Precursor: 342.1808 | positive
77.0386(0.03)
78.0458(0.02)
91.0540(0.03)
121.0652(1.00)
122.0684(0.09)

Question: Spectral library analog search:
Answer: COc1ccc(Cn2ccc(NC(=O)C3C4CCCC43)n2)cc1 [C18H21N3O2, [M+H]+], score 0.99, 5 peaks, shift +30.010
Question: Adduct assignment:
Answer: [M+H]+
Question: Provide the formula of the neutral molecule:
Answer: C19H23N3O3
Question: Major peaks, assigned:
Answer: 121.0652 C8H9O+, 77.0386 C6H5+
Question: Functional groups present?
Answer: amide; methoxy; tertiary amine; benzene ring
Question: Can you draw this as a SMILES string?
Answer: c1cc(NC(=O)CN(C)Cc2ccc(OC)cc2)ccc1NC(C)=O
Question: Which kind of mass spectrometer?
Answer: Bruker timsTOF Pro 2
Question: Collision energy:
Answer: 40 eV
Question: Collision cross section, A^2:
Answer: 187.7
